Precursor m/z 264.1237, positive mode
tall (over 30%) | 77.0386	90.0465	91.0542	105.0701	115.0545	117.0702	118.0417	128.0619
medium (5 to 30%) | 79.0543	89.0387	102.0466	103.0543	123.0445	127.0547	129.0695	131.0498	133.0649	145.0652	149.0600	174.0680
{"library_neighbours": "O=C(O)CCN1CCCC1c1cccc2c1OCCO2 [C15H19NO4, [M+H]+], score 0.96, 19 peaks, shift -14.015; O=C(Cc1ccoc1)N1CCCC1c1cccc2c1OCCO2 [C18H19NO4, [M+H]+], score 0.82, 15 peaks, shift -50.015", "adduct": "[M+H]+", "candidate_formulas": "C14H17NO4 (+2.5 ppm), C15H13N5 (-2.6 ppm), C12H14FN5O (-6.9 ppm), C7H14FN7O3 (+8.4 ppm); 15 CHNOPSFCl formulas within 10 ppm", "formula": "C14H17NO4", "fragments": "128.0619 C10H8+, 118.0417 C8H6O+, 117.0702 C9H9+, 115.0545 C9H7+, 105.0701 C8H9+, 91.0542 C7H7+, 90.0465 C7H6+, 77.0386 C6H5+", "smiles": "O=C(O)CN1CCCC1c1cccc2c1OCCO2", "instrument": "Bruker timsTOF Pro 2", "collision_energy": "60 eV", "ccs": "154.6"}
